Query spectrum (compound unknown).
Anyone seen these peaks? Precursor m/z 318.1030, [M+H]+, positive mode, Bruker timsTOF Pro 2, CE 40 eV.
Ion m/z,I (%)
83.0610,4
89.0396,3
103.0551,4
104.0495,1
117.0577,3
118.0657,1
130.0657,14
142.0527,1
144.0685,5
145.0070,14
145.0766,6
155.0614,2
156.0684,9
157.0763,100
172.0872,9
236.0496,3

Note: [M+H]+ assumed; M = 318.1030 - 1.0073 = 317.0957 Da.
Formula: C14H15N5O2S, +3.4 ppm, RDBE 10 (one of 55 candidates at 10 ppm).
Assign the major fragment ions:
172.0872 C10H10N3+, loss of C4H6N2O2S
157.0763 C10H9N2+, loss of C4H7N3O2S
156.0684 C10H8N2+, loss of C4H8N3O2S
145.0766 C9H9N2+, loss of C5H7N3O2S
145.0070 C4H5N2O2S+, loss of C10H11N3
144.0685 C9H8N2+, loss of C5H8N3O2S
83.0610 C4H7N2+, loss of C10H9N3O2S
Fragment-to-structure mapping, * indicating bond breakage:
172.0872 *NCc1cccc(-n2cccn2)c1
157.0763 *Cc1cccc(-n2cccn2)c1
156.0684 *Cc1cccc(-n2cccn2)c1
145.0766 *c1cccc(-n2cccn2)c1
Correct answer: Cc1[nH]ncc1S(=O)(=O)NCc1cccc(-n2cccn2)c1 with formula C14H15N5O2S
